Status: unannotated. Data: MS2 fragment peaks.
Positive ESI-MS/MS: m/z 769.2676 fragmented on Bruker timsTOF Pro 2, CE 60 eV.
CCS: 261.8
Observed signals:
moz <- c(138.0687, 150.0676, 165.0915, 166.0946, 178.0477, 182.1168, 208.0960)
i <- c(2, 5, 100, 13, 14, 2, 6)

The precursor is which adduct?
[2M+H]+
So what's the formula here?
C18H19F3N2O4
Known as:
3-[2-(3,4-dimethoxyphenyl)ethyl]-1-[4-(trifluoromethoxy)phenyl]urea
Inferred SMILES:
COc1ccc(CCNC(=O)Nc2ccc(OC(F)(F)F)cc2)cc1OC
